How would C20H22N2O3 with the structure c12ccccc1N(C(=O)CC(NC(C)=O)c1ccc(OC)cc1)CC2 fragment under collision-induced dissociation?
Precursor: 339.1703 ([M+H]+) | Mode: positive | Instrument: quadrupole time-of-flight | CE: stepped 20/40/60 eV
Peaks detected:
# +++ (30-100%)
118.0656 [C8H8N+] / 128.0499 [C9H6N+] / 146.0605 [C9H8NO+] / 280.1330 [C18H18NO2+]
# ++ (5-30%)
91.0544 [C7H7+] / 101.0387 [C8H5+] / 109.0651 [C7H9O+] / 121.0648 [C8H9O+] / 133.0650 [C9H9O+] / 136.0761 [C8H10NO+] / 161.0602 [C10H9O2+] / 172.0761 [C11H10NO+] / 178.0866 [C10H12NO2+] / 220.0968 [C12H14NO3+] / 238.1228 [C16H16NO+]
CCS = 185.6
